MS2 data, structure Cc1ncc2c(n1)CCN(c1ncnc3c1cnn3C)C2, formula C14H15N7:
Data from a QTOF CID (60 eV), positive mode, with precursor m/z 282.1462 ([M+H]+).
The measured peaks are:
m/z 78.0358=4 = C5H4N+,79.0303=3 = C4H3N2+,80.0509=4,81.0462=2,92.0506=6 = C6H6N+,106.0411=9,106.0664=2 = C7H8N+,107.0615=2 = C6H7N2+,108.0566=6,121.0776=3 = C7H9N2+,133.0516=100 = C6H5N4+,135.0675=9 = C6H7N4+,162.0785=56 = C7H8N5+
